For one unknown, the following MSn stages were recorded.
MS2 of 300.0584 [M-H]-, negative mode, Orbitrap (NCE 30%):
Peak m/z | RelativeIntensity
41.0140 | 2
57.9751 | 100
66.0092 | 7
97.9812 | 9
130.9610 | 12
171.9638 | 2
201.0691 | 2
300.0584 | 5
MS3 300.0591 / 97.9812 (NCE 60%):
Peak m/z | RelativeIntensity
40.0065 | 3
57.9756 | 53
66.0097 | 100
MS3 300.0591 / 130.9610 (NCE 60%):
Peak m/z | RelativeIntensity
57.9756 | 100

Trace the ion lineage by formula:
C10H14N5O2S2-, minus C8H14N2O2S gives C2N3S-
C10H14N5O2S2-, minus C8H13N2O2 gives C2HN3S2-
Molecular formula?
C10H15N5O2S2
What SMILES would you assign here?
NC(=O)C1CCN(C(=O)CSc2nnc(N)s2)CC1
Proper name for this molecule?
1-{[(5-amino-1,3,4-thiadiazol-2-yl)sulfanyl]acetyl}piperidine-4-carboxamide
